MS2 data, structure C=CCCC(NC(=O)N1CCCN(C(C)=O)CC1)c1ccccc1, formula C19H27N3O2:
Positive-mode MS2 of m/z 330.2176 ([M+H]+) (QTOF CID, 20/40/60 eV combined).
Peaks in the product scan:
S [over 30%]: 91.055 [C7H7+]; 127.087 [C6H11N2O+]; 143.118 [C7H15N2O+]; 186.124 [C8H16N3O2+]
M [5 to 30%]: 84.081 [C5H10N+]; 100.076 [C5H10NO+]; 101.108 [C5H13N2+]; 145.102 [C11H13+]; 169.098 [C8H13N2O2+]
W [up to 5%]: 67.055 [C5H7+]; 99.092 [C5H11N2+]; 117.070 [C9H9+]; 126.092 [C7H12NO+]; 330.217 [C19H28N3O2+]
CCS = 174.9
